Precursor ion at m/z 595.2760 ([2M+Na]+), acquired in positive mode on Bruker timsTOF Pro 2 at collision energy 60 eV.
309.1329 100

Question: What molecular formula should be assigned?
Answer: C15H18N4O2
Question: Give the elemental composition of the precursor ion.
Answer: C30H36N8NaO4+
